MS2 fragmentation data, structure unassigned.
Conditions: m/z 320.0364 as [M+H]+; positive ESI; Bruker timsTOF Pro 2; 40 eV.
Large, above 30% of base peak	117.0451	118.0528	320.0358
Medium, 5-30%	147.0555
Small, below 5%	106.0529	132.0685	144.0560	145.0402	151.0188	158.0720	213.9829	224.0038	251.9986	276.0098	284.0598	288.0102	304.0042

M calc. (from [M+H]+): 320.0364 - 1.0073 = 319.0291 Da
Neutral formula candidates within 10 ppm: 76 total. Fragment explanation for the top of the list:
C11H12ClFN3O3P +0.8 ppm, 100%
C10H8ClF2N5O3 +2.4 ppm, 100%
C15H11Cl2N3O +3.8 ppm, 100%
C14H11ClN3O2P +4.3 ppm, 100%
Candidate C15H11Cl2N3O preferred (+3.8 ppm, RDBE 11); candidates such as C10H8ClF2N5O3 achieve the same coverage only with more heteroatom kinds.
Annotated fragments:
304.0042 C14H8Cl2N3O+, loss of CH4
147.0555 C8H7N2O+, loss of C7H5Cl2N
145.0402 C8H5N2O+, loss of C7H7Cl2N
144.0560 C8H6N3+, loss of C7H6Cl2O
118.0528 C7H6N2+, loss of C8H6Cl2NO
117.0451 C7H5N2+, loss of C8H7Cl2NO
Pieces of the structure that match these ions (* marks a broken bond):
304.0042 *N(C(=O)c1ccc2nccn2c1)c1cc(Cl)cc(Cl)c1
147.0555 *C(=O)c1ccc2nccn2c1
145.0402 *C(=O)c1ccc2nccn2c1
118.0528 *c1ccc2nccn2c1
Assigned: N-(3,5-dichlorophenyl)-N-methylimidazo[1,2-a]pyridine-6-carboxamide / C15H11Cl2N3O / CN(C(=O)c1ccc2nccn2c1)c1cc(Cl)cc(Cl)c1
